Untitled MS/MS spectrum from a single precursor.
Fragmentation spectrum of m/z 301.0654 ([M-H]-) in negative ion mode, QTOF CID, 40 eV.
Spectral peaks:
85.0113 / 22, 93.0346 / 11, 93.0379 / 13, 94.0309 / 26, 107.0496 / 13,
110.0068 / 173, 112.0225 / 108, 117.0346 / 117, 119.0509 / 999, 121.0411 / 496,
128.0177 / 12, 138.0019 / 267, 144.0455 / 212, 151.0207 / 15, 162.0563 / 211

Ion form [M-H]-; neutral M computed as 301.0654 + 1.0073 = 302.0727.
Formula: C15H14N2O3S, +0.5 ppm, RDBE 10 (one of 60 candidates at 10 ppm).
Here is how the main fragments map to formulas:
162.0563 C9H8NO2-, loss of C6H5NOS
144.0455 C9H6NO-, loss of C6H7NO2S
138.0019 C6H4NOS-, loss of C9H9NO2
119.0509 C8H7O-, loss of C7H6N2O2S
110.0068 C5H4NS-, loss of C10H9NO3
Output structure Cc1cc(C(N)=O)c(NC(=O)C2Cc3ccccc3O2)s1, formula C15H14N2O3S.
